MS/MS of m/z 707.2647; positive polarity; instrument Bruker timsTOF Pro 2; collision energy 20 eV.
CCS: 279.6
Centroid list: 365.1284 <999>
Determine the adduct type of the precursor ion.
[2M+Na]+
Neutral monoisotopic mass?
342.1380
Top-ranked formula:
C19H19FN2O3
